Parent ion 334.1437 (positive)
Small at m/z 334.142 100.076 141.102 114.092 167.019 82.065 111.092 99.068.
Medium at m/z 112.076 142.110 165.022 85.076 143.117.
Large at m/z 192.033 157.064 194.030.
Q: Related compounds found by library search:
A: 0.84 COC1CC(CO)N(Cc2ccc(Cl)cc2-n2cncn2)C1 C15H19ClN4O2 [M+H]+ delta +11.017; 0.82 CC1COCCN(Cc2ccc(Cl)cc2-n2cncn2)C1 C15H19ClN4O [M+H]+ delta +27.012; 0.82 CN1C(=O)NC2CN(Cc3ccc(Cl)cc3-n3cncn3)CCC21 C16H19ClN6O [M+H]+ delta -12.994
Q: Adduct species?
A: [M+H]+
Q: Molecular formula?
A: C16H20ClN5O
Q: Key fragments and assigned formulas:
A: 192.033 C9H7ClN3+, 143.117 C7H15N2O+, 141.102 C7H13N2O+, 114.092 C6H12NO+, 112.076 C6H10NO+, 100.076 C5H10NO+, 85.076 C4H9N2+
Q: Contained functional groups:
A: tertiary amine; benzene ring; morpholine; pyrrolidine; aryl chloride
Q: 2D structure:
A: CN1CCOC2CN(Cc3ccc(Cl)cc3-n3cncn3)CC21
Q: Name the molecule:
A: 1-(2-{[(4aS,7aR)-4-methyl-octahydropyrrolo[3,4-b][1,4]oxazin-6-yl]methyl}-5-chlorophenyl)-1H-1,2,4-triazole
Q: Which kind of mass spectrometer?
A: Bruker timsTOF Pro 2
Q: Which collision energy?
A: 40 eV
Q: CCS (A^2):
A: 174.5
